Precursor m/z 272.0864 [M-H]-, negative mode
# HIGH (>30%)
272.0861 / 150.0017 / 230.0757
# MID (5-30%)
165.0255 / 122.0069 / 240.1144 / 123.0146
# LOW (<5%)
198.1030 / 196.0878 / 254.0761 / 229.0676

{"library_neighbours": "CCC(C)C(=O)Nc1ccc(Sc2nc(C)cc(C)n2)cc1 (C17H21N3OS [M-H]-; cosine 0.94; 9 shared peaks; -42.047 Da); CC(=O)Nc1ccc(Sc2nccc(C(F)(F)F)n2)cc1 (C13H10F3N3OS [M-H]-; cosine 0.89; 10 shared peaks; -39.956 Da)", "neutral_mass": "273.0936", "candidate_formulas": "C14H15N3OS (+0.3 ppm), C8H18Cl2FN5 (+4.9 ppm), C8H20ClN3O3S (+8.4 ppm), C6H11F4N7O (-9.0 ppm); 27 CHNOPSFCl formulas within 10 ppm", "formula": "C14H15N3OS", "fragments": "230.0757 C12H12N3S-; 165.0255 C8H7NOS-; 150.0017 C7H4NOS-", "rdbe": "9", "smiles": "CC(=O)Nc1ccc(Sc2nc(C)cc(C)n2)cc1", "instrument": "Bruker timsTOF Pro 2", "collision_energy": "20/40/60 eV combined", "ccs": "171.7"}
